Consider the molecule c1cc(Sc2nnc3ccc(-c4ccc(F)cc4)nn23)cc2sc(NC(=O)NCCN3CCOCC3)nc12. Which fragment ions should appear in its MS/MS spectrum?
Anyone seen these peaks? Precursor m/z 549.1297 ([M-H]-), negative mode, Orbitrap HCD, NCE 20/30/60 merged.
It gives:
# Tall
393.038,549.128 [C25H22FN8O2S2-]
# Medium
178.974 [C7H3N2S2-]
# Short
213.058,245.029,185.052,179.981
